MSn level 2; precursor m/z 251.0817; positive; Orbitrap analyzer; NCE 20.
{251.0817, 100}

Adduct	[M+H]+
Formula	C15H10N2O2
Precursor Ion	C15H11N2O2+
